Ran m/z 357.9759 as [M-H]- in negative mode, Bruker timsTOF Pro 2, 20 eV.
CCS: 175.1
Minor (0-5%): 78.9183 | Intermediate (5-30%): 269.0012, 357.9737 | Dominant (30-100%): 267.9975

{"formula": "C13H14BrNO4S", "groups": "carboxylic acid, amide, methoxy, thioether, benzene ring, aryl bromide", "smiles": "c1(OC)ccc(Br)c(C(=O)NC2(C(=O)O)CCSC2)c1", "name": "3-(2-bromo-5-methoxybenzamido)thiolane-3-carboxylic acid"}
